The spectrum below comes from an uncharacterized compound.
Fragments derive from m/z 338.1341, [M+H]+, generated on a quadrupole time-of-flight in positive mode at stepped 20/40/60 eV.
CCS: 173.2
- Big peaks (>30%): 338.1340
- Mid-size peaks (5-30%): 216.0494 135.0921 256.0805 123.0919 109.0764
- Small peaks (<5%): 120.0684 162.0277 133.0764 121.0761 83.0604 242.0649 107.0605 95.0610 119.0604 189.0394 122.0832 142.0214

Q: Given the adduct [M+H]+, what is the neutral mass? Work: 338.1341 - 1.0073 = 337.1268 Da.
Accurate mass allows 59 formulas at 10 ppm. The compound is C14H14F3N7 (+1.6 ppm, 10 rings plus double bonds).
Annotated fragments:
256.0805 C10H9F3N5+, loss of C4H6N2
216.0494 C7H5F3N5+, loss of C7H10N2
135.0921 C8H11N2+, loss of C6H4F3N5
123.0919 C7H11N2+, loss of C7H4F3N5
109.0764 C6H9N2+, loss of C8H6F3N5
The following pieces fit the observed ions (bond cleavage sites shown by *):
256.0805 *C1CCN(c2cc(C(F)(F)F)nc3ncnn23)C1
135.0921 *CCC(C*)c1nccn1C
We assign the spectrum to 1-methyl-2-{1-[5-(trifluoromethyl)-[1,2,4]triazolo[1,5-a]pyrimidin-7-yl]pyrrolidin-3-yl}-1H-imidazole, formula C14H14F3N7, SMILES Cn1ccnc1C1CCN(c2cc(C(F)(F)F)nc3ncnn23)C1.
